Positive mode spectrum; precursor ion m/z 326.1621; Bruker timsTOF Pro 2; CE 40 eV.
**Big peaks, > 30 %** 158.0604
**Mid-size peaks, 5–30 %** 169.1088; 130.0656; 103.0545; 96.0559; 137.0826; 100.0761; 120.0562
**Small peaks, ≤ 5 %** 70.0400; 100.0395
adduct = [M+H]+
formula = C17H19N5O2
smiles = COC1CC(c2ncn[nH]2)N(C(=O)c2cc3ccc(C)cc3[nH]2)C1
